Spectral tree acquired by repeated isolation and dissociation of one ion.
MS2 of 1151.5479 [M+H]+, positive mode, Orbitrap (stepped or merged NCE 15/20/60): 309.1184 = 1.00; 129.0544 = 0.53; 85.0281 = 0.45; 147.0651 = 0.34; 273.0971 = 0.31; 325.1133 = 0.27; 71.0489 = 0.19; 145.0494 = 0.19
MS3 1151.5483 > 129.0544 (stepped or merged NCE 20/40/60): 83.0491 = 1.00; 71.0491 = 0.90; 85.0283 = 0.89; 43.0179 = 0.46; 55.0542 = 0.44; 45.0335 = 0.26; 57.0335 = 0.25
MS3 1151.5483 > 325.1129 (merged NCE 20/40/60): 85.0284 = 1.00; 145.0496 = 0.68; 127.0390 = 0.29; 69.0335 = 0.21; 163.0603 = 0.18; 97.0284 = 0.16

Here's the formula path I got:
C54H87O26+ -(C48H78O23)-> C6H9O3+
C54H87O26+ -(C42H66O16)-> C12H21O10+
Identify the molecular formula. C54H86O26. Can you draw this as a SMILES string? CC1OC(OC2C(CO)OC(OCC3OC(OC(=O)C45CCC6(C)C(=CCC7C8(C)CC(O)C(O)C(C)(C(=O)O)C8CCC76C)C4CC(C)(C)CC5O)C(OC4OC(CO)C(O)C(O)C4O)C(O)C3O)C(O)C2O)C(O)C(O)C1O.
